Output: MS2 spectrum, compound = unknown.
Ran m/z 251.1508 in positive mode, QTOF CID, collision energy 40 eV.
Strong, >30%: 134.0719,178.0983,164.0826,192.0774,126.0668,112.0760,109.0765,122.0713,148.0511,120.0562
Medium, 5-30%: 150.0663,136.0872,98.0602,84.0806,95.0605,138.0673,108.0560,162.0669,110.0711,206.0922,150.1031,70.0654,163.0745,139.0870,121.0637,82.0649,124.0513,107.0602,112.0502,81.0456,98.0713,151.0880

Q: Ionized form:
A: [M+H]+
Q: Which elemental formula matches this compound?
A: C12H18N4O2
Q: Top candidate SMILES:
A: CN1CC(Nc2cncc(OCC)n2)CCC1=O
Q: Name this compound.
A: 5-[(6-ethoxypyrazin-2-yl)amino]-1-methylpiperidin-2-one
